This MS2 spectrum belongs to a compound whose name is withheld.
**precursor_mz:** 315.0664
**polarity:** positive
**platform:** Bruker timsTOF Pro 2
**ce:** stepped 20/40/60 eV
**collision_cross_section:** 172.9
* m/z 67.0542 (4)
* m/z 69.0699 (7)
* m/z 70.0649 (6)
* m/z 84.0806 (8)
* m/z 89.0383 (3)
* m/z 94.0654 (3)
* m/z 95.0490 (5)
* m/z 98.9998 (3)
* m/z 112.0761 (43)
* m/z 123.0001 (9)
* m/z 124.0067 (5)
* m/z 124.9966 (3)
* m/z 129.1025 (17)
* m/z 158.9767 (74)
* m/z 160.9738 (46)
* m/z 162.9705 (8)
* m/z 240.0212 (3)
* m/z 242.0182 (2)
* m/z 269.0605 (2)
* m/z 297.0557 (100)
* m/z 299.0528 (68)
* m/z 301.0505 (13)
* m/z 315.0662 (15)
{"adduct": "[M+H]+", "formula": "C14H16Cl2N2O2", "smiles": "N(CC1CCCC(=O)N1)C(=O)Cc1cc(Cl)ccc1Cl"}
